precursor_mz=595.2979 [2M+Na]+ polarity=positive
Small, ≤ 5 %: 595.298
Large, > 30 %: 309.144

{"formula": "C14H18N6O", "instrument": "Bruker timsTOF Pro 2", "collision_energy": "20 eV", "ccs": "250.8"}
